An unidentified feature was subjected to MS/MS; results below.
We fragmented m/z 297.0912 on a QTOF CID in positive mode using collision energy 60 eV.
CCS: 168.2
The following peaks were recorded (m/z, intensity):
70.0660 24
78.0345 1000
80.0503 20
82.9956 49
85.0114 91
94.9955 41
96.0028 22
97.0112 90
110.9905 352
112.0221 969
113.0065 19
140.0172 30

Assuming [M+H]+, what neutral mass results? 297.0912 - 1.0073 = 296.0839 Da.
Accurate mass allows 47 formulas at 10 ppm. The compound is C13H16N2O4S (+2.9 ppm, 7 rings plus double bonds).
Fragment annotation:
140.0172 C6H6NOS+, loss of C7H11NO3
112.0221 C5H6NS+, loss of C8H11NO4
110.9905 C5H3OS+, loss of C8H14N2O3
97.0112 C5H5S+, loss of C8H12N2O4
94.9955 C5H3S+, loss of C8H14N2O4
85.0114 C4H5S+, loss of C9H12N2O4
82.9956 C4H3S+, loss of C9H14N2O4
78.0345 C5H4N+, loss of C8H13NO4S
Fragment-to-structure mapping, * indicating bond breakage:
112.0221 *NCc1ccc(*)s1
110.9905 *C(=O)c1ccc(*)s1
97.0112 *Cc1ccc(*)s1
94.9955 *Cc1ccc(*)s1
Verdict: CC(=O)NCc1ccc(C(=O)N2CCCC2C(=O)O)s1 (formula C13H16N2O4S).
